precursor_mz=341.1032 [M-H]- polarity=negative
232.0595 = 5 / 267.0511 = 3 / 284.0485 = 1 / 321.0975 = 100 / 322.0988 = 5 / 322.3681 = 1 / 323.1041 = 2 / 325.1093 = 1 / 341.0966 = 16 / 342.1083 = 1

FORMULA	C15H14F4N4O
NEUTRAL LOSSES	FH (hydrogen fluoride) to 321.0975
SMILES	O=C(c1cc(C(F)(F)F)ccc1F)N1CCCCC1c1nc[nH]n1
INSTRUMENT	Bruker timsTOF Pro 2
COLLISION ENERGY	20 eV
CCS	240.6
